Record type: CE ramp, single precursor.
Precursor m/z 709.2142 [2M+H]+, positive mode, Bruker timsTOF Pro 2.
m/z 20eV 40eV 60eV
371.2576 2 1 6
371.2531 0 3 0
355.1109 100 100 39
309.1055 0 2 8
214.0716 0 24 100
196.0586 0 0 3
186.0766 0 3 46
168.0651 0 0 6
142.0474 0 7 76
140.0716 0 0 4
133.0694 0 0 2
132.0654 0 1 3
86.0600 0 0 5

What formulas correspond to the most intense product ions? 214.0716 C9H12NO5+; 186.0766 C8H12NO4+. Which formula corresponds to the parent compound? C16H16F2N2O5. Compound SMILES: O=C1CC(C(=O)N2CCOC(C(=O)O)C2)CN1c1cc(F)cc(F)c1.
